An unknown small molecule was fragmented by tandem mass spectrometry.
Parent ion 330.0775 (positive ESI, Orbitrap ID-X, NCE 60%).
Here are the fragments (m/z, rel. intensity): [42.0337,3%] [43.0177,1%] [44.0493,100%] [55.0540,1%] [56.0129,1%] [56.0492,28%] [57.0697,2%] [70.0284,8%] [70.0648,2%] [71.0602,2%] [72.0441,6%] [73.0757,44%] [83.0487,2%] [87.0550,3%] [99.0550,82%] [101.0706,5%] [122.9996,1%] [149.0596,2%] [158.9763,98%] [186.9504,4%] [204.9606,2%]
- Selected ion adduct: [M+H]+
- Neutral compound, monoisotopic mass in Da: 329.0698
- Fragment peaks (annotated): 158.9763 C7H5Cl2+, 99.0550 C4H7N2O+, 73.0757 C3H9N2+, 56.0492 C3H6N+, 44.0493 C2H6N+
- Annotate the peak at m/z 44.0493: C2H6N+
- Molecular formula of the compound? C14H17Cl2N3O2
- Hydrogen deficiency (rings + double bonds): 7
- Contained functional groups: lactam; urea; benzene ring; piperazine; aryl chloride
- SMILES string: CC(Cc1ccc(Cl)cc1Cl)NC(=O)N1CCNC(=O)C1
